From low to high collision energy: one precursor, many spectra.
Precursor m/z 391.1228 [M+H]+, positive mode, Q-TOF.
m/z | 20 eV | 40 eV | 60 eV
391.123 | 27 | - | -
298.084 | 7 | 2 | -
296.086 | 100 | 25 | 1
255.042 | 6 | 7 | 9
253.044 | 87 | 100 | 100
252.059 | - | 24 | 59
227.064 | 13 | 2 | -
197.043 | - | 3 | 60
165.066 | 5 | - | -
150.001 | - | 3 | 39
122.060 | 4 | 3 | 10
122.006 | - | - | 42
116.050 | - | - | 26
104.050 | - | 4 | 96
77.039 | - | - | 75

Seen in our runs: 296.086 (C16H14N3OS+) tops the low-energy scan, 253.044 (C14H9N2OS+) tops the high-energy scan.
{"formula": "C21H18N4O2S", "smiles": "O=C(NCCn1ccccc1=O)c1cn(-c2ccccc2)nc1-c1cccs1", "name": "N-[2-(2-oxo-1,2-dihydropyridin-1-yl)ethyl]-1-phenyl-3-(thiophen-2-yl)-1H-pyrazole-4-carboxamide"}
